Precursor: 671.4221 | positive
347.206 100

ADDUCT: [2M+Na]+
FORMULA: C16H28N4O3
INSTRUMENT: Bruker timsTOF Pro 2
COLLISION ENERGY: 20 eV
CCS: 257.0
